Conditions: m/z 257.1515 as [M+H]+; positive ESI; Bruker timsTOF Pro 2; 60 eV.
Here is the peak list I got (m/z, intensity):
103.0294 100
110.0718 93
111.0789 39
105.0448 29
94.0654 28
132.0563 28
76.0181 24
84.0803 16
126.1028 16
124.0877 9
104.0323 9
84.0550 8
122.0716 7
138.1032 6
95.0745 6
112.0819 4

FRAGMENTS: 132.0563 C7H6N3+; 110.0718 C5H8N3+; 105.0448 C6H5N2+; 103.0294 C6H3N2+; 76.0181 C5H2N+
FORMULA: C13H16N6
SMILES: CC(C)c1nnc(CNc2ccc(C#N)cn2)n1C
NAME: 6-({[4-methyl-5-(propan-2-yl)-4H-1,2,4-triazol-3-yl]methyl}amino)pyridine-3-carbonitrile
